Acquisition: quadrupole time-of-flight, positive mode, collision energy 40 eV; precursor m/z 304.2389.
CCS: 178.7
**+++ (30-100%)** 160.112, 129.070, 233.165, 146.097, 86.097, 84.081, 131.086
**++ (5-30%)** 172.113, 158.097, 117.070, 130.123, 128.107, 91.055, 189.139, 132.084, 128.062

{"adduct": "[M+H]+", "neutral_mass": "303.2311", "precursor_ion": "C18H30N3O+", "fragments": "233.165 C14H21N2O+; 160.112 C11H14N+; 129.070 C10H9+", "formula": "C18H29N3O", "rdbe": "6", "groups": "alcohol; primary amine; tertiary amine; benzene ring; pyrrolidine", "smiles": "c1ccccc1C1CN(CC(O)CN(C)C2CC2)CC1CN"}
